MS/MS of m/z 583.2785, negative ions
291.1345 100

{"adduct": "[2M-H]-", "neutral_mass": "292.1423", "formula": "C15H20N2O4", "instrument": "Bruker timsTOF Pro 2", "collision_energy": "20 eV", "ccs": "231.1"}
